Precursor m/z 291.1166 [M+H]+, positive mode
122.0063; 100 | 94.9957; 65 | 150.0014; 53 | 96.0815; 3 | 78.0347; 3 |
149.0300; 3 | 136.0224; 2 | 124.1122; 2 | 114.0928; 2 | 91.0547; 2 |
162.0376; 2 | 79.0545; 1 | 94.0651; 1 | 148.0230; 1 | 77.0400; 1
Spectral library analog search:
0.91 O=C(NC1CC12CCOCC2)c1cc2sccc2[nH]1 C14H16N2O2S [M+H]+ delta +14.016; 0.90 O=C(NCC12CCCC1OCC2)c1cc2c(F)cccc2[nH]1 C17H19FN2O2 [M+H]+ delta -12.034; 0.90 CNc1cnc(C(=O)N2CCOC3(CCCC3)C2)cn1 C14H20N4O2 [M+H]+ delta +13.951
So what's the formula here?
C15H18N2O2S
Give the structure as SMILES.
CC1CN(C(=O)c2cc3sccc3[nH]2)CC2(CCC2)O1
MS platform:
Bruker timsTOF Pro 2
Energy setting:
60 eV
CCS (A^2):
168.7
